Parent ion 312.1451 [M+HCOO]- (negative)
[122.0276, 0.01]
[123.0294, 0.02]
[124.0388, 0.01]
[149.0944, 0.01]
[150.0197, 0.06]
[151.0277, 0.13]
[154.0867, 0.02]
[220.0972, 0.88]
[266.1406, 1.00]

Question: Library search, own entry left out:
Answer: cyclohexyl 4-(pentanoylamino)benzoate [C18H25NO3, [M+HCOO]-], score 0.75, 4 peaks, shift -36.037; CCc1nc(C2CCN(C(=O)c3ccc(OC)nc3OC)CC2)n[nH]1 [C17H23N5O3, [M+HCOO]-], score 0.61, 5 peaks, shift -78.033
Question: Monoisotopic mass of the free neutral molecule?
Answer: 267.1471
Question: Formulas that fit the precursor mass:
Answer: C12H23F2NOS (+0.2 ppm), C14H21NO4 (-0.6 ppm), C9H22ClN5O2 (+2.6 ppm), C15H17N5 (-5.6 ppm), C12H20F3NO2 (+8.5 ppm); 13 CHNOPSFCl formulas within 10 ppm
Question: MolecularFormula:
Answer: C14H21NO4
Question: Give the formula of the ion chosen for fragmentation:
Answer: C15H22NO6-
Question: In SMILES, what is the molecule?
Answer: CCOC1CC(O)(CNC(=O)c2ccoc2)C1(C)C
Question: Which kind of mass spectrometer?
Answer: Bruker timsTOF Pro 2
Question: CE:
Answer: 20 eV
Question: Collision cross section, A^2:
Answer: 174.9
